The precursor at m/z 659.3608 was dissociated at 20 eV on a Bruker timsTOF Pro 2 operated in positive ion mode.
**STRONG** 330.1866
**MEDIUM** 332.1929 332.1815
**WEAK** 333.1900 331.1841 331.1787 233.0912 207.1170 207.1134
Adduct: [2M+H]+
What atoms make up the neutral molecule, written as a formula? C15H27N3O3S
SMILES: C#CC(NC(=O)NC1CCN(S(=O)(=O)C(C)C)CC1)C(C)C
